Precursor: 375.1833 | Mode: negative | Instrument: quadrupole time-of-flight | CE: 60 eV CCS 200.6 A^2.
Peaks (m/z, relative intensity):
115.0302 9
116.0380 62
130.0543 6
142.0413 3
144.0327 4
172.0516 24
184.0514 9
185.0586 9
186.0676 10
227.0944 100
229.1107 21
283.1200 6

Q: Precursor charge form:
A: [M-H]-
Q: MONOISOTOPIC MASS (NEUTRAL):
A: 376.1899
Q: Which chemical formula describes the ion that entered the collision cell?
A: C22H23N4O2-
Q: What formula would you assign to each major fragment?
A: 283.1200 C15H15N4O2-, 229.1107 C12H13N4O-, 227.0944 C12H11N4O-, 186.0676 C10H8N3O-, 184.0514 C10H6N3O-, 172.0516 C9H6N3O-, 116.0380 C7H4N2-, 115.0302 C7H3N2-
Q: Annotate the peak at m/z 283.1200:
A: C15H15N4O2-
Q: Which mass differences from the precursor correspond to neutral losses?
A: C7H8 (toluene) to 283.1200
Q: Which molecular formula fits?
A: C22H24N4O2
Q: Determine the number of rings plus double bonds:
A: 13
Q: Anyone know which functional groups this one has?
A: amide; benzene ring; piperazine; imidazole
Q: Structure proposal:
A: O=C(CCCc1ccccc1)N1CCN(C(=O)c2ccc3[nH]cnc3c2)CC1
Q: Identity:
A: 1-[4-(1H-1,3-benzodiazole-5-carbonyl)piperazin-1-yl]-4-phenylbutan-1-one
